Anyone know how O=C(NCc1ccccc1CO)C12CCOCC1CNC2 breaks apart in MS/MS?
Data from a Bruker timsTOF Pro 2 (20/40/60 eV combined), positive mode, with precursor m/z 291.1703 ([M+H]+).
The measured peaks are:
peaks <- data.frame(Mz = c(91.055, 93.070, 105.070, 121.066, 126.092, 244.134, 273.161, 291.171),
  intensity = c(14, 24, 15, 22, 32, 16, 80, 100))
